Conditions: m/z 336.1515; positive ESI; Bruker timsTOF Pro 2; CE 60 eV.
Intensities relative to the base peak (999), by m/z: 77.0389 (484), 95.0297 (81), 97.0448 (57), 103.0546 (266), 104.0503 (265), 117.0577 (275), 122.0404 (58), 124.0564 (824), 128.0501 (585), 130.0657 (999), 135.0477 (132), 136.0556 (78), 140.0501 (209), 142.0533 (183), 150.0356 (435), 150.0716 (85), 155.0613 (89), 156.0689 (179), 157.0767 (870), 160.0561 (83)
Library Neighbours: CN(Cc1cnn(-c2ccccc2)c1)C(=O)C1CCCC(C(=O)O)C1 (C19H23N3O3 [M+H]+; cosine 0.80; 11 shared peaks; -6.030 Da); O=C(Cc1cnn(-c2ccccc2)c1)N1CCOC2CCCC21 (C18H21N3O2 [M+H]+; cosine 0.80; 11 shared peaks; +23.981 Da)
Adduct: [M+H]+
Neutral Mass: 335.1434
Candidate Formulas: C11H21N5O7 (+0.4 ppm), C12H25N5O2S2 (-2.2 ppm), C18H23FNO2P (-2.4 ppm), C20H18FN3O (+2.5 ppm), C10H24F3N5S2 (+5.1 ppm); 46 CHNOPSFCl formulas within 10 ppm
Formula: C20H18FN3O
Precursor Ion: C20H19FN3O+
Fragments: 150.0356 C8H5FNO+; 130.0657 C9H8N+; 124.0564 C7H7FN+; 117.0577 C8H7N+; 77.0389 C6H5+
Smiles: O=C(Cc1cnn(-c2ccccc2)c1)N1CCCc2ccc(F)cc21
